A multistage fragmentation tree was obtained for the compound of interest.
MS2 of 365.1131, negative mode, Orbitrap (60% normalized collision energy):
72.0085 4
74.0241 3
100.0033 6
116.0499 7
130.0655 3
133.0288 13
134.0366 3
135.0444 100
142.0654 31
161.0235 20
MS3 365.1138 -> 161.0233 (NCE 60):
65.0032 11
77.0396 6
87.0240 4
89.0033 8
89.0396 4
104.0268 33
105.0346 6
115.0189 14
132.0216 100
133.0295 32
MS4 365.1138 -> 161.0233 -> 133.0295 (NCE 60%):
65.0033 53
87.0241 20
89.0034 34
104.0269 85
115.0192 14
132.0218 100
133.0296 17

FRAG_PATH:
C20H17N2O5- -(C11H12N2O2)-> C9H5O3- -(CO)-> C8H5O2-
What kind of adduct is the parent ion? [M-H]-
Formula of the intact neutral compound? C20H18N2O5
Molecule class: Organic acids and derivatives > Carboxylic acids and derivatives
Top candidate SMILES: O=C(C=Cc1ccc(O)c(O)c1)NC(Cc1c[nH]c2ccccc12)C(=O)O
Molecule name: N-Caffeoyltryptophan
Typical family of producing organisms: Rubiaceae
